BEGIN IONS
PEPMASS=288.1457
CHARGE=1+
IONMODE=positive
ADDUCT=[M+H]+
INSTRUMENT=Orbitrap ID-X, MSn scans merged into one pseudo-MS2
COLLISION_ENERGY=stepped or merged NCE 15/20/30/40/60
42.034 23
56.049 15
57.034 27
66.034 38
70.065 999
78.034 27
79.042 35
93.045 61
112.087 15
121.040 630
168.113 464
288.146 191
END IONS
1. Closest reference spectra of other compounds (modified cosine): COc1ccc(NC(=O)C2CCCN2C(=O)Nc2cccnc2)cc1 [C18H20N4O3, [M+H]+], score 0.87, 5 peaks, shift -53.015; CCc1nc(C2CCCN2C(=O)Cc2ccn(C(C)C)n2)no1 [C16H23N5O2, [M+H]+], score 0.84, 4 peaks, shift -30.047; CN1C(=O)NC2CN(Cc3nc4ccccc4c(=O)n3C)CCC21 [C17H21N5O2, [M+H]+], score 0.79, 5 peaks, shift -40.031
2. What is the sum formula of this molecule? C14H17N5O2
3. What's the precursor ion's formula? C14H18N5O2+
4. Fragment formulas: 168.113 C8H14N3O+, 121.040 C6H5N2O+, 70.065 C4H8N+
5. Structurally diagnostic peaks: 70.065 = pyrrolinium (proline/pyrrolidine immonium)
6. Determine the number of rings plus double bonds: 9
7. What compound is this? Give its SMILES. CCc1nc(C2CCCN2C(=O)Nc2ccncc2)no1
